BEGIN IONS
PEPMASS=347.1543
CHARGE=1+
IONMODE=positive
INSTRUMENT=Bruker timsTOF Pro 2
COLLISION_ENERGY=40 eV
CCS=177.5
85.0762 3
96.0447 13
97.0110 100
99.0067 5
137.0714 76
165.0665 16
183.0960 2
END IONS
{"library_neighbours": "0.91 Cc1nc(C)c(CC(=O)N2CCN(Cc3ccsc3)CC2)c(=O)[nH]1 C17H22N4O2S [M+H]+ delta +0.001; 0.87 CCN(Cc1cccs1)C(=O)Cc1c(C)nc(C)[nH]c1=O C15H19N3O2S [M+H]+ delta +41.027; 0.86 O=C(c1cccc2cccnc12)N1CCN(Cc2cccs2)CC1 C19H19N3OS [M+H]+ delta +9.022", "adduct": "[M+H]+", "formula": "C17H22N4O2S", "precursor_ion": "C17H23N4O2S+", "fragments": "165.0665 C8H9N2O2+, 137.0714 C7H9N2O+, 97.0110 C5H5S+, 96.0447 C5H6NO+, 85.0762 C4H9N2+", "smiles": "Cc1nc(C)c(CC(=O)N2CCN(Cc3cccs3)CC2)c(=O)[nH]1"}
